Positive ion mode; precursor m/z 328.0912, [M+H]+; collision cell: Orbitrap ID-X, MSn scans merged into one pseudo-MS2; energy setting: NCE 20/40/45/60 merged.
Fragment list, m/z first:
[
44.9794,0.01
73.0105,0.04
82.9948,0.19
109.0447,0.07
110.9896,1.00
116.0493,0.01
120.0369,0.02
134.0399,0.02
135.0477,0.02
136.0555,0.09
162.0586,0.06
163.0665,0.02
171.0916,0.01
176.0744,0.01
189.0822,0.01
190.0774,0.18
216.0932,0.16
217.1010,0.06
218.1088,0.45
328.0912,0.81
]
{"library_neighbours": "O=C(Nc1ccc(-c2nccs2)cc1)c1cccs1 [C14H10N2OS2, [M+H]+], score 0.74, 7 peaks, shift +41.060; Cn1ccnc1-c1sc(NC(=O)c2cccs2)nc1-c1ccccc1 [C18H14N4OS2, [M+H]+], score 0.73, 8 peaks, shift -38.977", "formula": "C17H14FN3OS", "precursor_ion": "C17H15FN3OS+", "fragments": "218.1088 C12H13FN3+; 216.0932 C12H11FN3+; 190.0774 C10H9FN3+; 162.0586 C9H7FN2+; 110.9896 C5H3OS+; 109.0447 C7H6F+; 82.9948 C4H3S+", "smiles": "O=C(c1ccsc1)N1CCCn2cc(-c3ccccc3F)nc21", "name": "2-(2-FLUOROPHENYL)-8-(THIOPHENE-3-CARBONYL)-5H,6H,7H,8H-IMIDAZO[1,2-A]PYRIMIDINE"}
